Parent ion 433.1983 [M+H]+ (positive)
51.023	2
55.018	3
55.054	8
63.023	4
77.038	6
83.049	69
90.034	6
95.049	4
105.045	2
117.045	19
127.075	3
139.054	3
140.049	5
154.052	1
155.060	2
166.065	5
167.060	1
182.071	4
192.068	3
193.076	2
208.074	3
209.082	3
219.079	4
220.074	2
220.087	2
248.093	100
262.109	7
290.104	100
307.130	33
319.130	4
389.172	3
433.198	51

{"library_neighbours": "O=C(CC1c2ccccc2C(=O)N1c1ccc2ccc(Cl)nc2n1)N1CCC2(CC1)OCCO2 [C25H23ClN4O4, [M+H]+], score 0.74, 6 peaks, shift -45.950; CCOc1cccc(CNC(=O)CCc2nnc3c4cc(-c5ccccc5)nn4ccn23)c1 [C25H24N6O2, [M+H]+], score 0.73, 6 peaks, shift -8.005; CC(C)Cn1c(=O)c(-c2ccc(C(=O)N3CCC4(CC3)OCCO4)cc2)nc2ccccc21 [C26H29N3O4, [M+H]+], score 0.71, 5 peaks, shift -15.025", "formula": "C23H24N6O3", "smiles": "c1cn2c(CCC(=O)N3CCC4(CC3)OCCO4)nnc2c2cc(-c3ccccc3)nn12", "instrument": "Orbitrap ID-X, MSn scans merged into one pseudo-MS2", "collision_energy": "NCE 20/30/40/60 merged"}
